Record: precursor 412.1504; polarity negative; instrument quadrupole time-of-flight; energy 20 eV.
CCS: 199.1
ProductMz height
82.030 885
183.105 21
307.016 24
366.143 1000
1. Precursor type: [M+HCOO]-
2. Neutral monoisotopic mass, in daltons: 367.1508
3. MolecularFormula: C18H20F3N3O2
4. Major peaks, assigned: 366.143 C18H19F3N3O2-, 82.030 C4H4NO-
5. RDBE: 9
6. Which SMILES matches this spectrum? Cc1cc(CNC(=O)N2CCC(c3ccc(C(F)(F)F)cc3)CC2)no1
